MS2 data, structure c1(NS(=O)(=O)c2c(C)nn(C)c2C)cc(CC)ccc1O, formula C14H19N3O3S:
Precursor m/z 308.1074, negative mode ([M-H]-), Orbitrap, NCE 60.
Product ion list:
abundant:
109.077; 173.038
less abundant:
94.053; 107.061; 153.066
